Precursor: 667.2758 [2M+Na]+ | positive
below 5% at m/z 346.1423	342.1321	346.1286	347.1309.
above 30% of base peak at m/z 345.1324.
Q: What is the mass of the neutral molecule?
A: 322.1430
Q: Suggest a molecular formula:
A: C18H18N4O2
Q: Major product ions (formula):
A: 345.1324 C18H18N4NaO2+
Q: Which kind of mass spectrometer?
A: Bruker timsTOF Pro 2
Q: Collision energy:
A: 40 eV
Q: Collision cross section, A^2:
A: 252.9
